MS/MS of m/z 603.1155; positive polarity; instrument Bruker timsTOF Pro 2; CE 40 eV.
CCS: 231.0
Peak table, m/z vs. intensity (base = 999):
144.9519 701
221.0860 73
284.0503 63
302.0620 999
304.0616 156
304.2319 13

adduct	[2M+H]+
formula	C13H16ClNO3S
fragments	302.0620 C13H17ClNO3S+; 284.0503 C13H15ClNO2S+
rdbe	6
groups	carboxylic acid; amide; piperidine; thiophene; aryl chloride
name	3-[1-(2-chlorothiophene-3-carbonyl)piperidin-3-yl]propanoic acid
smiles	O=C(O)CCC1CCCN(C(=O)c2ccsc2Cl)C1
